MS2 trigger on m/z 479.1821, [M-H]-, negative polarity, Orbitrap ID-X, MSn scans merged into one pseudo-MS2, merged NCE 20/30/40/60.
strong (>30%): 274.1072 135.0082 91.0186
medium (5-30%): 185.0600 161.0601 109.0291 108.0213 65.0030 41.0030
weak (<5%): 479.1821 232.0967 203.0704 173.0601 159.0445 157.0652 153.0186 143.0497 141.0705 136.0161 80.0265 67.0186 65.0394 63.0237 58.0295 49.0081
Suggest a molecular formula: C26H28N2O7
Inferred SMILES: O=C(O)C(Cc1ccccc1)NC(=O)COc1ccc2c(c1)OC1(CCN(C(C)=O)CC1)CC2=O
